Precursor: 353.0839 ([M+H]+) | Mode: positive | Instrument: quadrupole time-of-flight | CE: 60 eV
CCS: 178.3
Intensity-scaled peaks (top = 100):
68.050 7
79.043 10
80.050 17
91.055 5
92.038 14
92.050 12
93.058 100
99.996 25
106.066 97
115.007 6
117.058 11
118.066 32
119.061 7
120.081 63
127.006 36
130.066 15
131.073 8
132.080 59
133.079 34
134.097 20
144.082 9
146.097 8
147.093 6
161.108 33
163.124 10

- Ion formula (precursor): C15H18ClN4O2S+
- Which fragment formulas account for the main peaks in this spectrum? 161.108 C10H13N2+; 134.097 C9H12N+; 132.080 C9H10N+; 127.006 C5H4ClN2+; 120.081 C8H10N+; 118.066 C8H8N+; 106.066 C7H8N+; 93.058 C6H7N+
- Which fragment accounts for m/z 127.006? C5H4ClN2+
- Fragment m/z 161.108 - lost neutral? C5H5ClN2O2S
- Provide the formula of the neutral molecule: C15H17ClN4O2S
- From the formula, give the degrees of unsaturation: 9
- Deduced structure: Nc1ncc(Cl)cc1S(=O)(=O)N1CCC(Cc2ccncc2)C1
- Which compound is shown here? 5-chloro-3-({3-[(pyridin-4-yl)methyl]pyrrolidin-1-yl}sulfonyl)pyridin-2-amine
